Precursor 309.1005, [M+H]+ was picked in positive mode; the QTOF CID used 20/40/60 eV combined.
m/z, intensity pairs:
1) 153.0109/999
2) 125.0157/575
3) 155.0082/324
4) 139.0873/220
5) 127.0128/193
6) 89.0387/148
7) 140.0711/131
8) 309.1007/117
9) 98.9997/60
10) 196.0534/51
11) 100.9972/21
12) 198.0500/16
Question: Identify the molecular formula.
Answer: C15H17ClN2O3
Question: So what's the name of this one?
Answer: 4-chloro-N-[2-(2,6-dioxopiperidin-1-yl)ethyl]-3-methylbenzamide
Question: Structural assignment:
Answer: Cc1cc(C(=O)NCCN2C(=O)CCCC2=O)ccc1Cl
